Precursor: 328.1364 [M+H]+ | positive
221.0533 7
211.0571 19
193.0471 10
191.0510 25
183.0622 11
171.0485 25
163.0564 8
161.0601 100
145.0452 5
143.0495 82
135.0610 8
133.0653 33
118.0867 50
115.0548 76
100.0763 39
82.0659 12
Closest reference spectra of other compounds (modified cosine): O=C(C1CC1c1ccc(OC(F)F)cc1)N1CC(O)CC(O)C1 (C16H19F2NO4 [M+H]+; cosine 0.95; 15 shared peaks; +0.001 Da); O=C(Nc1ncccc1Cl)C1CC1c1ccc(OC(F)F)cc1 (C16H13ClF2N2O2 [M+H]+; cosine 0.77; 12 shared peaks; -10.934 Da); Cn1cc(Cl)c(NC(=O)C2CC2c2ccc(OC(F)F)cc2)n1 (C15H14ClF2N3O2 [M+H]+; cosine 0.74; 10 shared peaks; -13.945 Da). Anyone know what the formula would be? C16H19F2NO4. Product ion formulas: 211.0571 C11H9F2O2+; 161.0601 C10H9O2+; 143.0495 C10H7O+; 133.0653 C9H9O+; 118.0867 C5H12NO2+; 115.0548 C9H7+; 100.0763 C5H10NO+; 82.0659 C5H8N+. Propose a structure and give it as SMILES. O=C(C1CC1c1ccc(OC(F)F)cc1)N1CC(O)CC1CO. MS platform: Bruker timsTOF Pro 2. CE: 40 eV.
